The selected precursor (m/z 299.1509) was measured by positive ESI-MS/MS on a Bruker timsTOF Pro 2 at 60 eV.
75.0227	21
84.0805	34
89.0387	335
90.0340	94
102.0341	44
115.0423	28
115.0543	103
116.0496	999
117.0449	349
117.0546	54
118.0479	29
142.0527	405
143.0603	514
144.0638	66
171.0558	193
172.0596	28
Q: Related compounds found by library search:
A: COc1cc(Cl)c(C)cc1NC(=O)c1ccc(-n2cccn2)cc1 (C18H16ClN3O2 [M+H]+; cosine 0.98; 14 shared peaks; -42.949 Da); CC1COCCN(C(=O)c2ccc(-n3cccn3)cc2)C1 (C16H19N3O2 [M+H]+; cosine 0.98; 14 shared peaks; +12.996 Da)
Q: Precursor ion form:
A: [M+H]+
Q: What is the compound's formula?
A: C16H18N4O2
Q: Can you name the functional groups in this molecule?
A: amide, lactam, benzene ring, pyrazole
Q: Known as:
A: N-(2-oxoazepan-3-yl)-4-(1H-pyrazol-1-yl)benzamide
Q: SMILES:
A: O=C(NC1CCCCNC1=O)c1ccc(-n2cccn2)cc1
